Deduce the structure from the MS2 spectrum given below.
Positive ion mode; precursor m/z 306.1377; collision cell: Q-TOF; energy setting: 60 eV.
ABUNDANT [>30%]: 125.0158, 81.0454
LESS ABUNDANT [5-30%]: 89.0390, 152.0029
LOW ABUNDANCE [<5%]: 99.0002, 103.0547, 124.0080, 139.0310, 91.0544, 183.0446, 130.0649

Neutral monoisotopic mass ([M+H]+): 306.1377 - 1.0073 = 305.1304 Da
Formula: C16H20ClN3O, +3.1 ppm, RDBE 8 (one of 29 candidates at 10 ppm).
Main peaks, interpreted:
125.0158 C7H6Cl+, loss of C9H15N3O; chlorobenzyl
89.0390 C7H5+, loss of C9H16ClN3O
81.0454 C4H5N2+, loss of C12H16ClNO
Each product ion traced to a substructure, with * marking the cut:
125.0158 *C(*)c1cccc(Cl)c1
81.0454 *Cc1c[nH]cn1
The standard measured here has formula C16H20ClN3O and structure CC(C)C(C(=O)N(C)Cc1c[nH]cn1)c1cccc(Cl)c1.
